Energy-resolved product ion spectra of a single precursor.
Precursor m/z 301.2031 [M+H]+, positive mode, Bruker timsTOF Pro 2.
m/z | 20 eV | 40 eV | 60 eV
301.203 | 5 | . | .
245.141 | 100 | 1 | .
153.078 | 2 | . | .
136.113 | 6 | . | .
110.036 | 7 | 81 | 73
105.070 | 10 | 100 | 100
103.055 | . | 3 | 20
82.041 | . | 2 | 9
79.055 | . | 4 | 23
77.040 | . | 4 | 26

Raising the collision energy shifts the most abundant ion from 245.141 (C13H17N4O+) to 105.070 (C8H9+).
Fragments	245.141 C13H17N4O+, 110.036 C4H4N3O+, 105.070 C8H9+, 103.055 C8H7+, 79.055 C6H7+, 77.040 C6H5+
Formula	C17H24N4O
Smiles	Cc1ccccc1CN(C)C(=O)Nc1cnn(C(C)(C)C)c1
Name	3-(1-tert-butyl-1H-pyrazol-4-yl)-1-methyl-1-[(2-methylphenyl)methyl]urea
